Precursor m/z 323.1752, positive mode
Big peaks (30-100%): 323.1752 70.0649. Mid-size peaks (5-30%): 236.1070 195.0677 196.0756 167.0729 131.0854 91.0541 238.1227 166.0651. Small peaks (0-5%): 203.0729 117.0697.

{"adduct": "[M+H]+", "formula": "C20H22N2O2", "class": "Alkaloids and derivatives / Gelsemium alkaloids", "groups": "lactam, tertiary amine, benzene ring, piperidine, pyrrolidine", "smiles": "C=CC12CN(C)C3C4COC(CC41)C1(C(=O)Nc4ccccc41)C32", "name": "Gelsemine", "instrument": "Orbitrap ID-X, MSn scans merged into one pseudo-MS2", "collision_energy": "NCE 20/40/45/60 merged"}
